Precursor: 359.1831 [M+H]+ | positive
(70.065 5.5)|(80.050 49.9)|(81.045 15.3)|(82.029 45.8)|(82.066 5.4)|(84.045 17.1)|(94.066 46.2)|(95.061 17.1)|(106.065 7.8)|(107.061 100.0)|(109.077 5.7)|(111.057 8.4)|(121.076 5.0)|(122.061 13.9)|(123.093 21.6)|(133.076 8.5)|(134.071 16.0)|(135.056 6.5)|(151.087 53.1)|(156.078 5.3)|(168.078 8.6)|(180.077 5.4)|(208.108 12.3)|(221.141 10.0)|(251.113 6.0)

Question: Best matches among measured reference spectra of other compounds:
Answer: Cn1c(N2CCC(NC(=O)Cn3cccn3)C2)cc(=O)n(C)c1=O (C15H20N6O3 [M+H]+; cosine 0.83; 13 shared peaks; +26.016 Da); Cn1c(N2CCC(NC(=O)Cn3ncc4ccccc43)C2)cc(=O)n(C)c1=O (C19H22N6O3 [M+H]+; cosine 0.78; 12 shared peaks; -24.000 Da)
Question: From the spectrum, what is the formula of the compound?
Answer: C17H22N6O3
Question: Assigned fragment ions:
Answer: 151.087 C8H11N2O+, 123.093 C7H11N2+, 107.061 C6H7N2+, 95.061 C5H7N2+, 94.066 C6H8N+, 84.045 C4H6NO+, 82.029 C4H4NO+, 80.050 C5H6N+
Question: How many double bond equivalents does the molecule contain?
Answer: 10
Question: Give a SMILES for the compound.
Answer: Cn1c(N2CCC(NC(=O)C3(n4cccn4)CC3)C2)cc(=O)n(C)c1=O
Question: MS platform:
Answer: Bruker timsTOF Pro 2
Question: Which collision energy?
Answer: 60 eV
Question: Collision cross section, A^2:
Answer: 174.8
